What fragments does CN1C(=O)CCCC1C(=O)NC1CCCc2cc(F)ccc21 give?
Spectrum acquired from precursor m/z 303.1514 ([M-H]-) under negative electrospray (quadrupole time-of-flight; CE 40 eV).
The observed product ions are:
| m/z | rel. int. |
|---|---|
| 109.0462 | 6 |
| 155.0830 | 100 |
CCS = 172.8
